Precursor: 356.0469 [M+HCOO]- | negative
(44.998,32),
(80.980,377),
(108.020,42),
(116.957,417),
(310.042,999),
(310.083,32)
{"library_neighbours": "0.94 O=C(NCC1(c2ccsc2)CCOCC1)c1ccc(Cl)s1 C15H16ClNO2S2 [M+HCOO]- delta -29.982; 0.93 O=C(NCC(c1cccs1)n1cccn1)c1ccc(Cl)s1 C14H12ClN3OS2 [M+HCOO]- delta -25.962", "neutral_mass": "311.0495", "formula": "C13H14ClN3O2S", "smiles": "O=C(Nc1cnn(CC2CCCO2)c1)c1ccc(Cl)s1", "instrument": "Orbitrap ID-X", "collision_energy": "stepped or merged NCE 15/20/60"}
